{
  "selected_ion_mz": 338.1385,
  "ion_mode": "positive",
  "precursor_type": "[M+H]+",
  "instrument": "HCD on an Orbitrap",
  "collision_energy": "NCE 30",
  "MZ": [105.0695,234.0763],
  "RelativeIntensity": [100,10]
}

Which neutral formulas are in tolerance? C20H19NO4 (-0.5 ppm), C15H19F4NO3 (+3.3 ppm), C12H24Cl2F3N3 (+3.8 ppm), C17H20FNO5 (-3.9 ppm), C11H18F3N7S (+4.7 ppm); 31 CHNOPSFCl formulas within 5 ppm. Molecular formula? C20H19NO4. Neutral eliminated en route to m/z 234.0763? C8H8. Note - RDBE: 12. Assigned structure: COC(=O)c1cc(OCc2ccccc2C)c2cc(OC)ccc2n1.
